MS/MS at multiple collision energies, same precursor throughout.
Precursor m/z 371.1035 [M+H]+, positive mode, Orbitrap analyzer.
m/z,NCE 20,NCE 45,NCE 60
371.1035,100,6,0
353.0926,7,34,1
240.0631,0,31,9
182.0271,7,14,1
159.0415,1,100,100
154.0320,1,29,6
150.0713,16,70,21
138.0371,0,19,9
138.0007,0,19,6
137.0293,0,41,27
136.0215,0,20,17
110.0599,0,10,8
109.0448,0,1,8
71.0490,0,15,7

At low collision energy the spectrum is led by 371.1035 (C17H18F3N2O2S+); at high energy, 159.0415 (C8H6F3+) takes over.
fragments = 353.0926 C17H16F3N2OS+, 182.0271 C8H8NO2S+, 159.0415 C8H6F3+, 154.0320 C7H8NOS+, 150.0713 C9H9FN+, 138.0371 C7H8NS+, 138.0007 C6H4NOS+, 137.0293 C7H7NS+
formula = C17H17F3N2O2S
smiles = N(C)(Cc1ccccc1C(F)(F)F)C(=O)c1cnc(C2CCCO2)s1
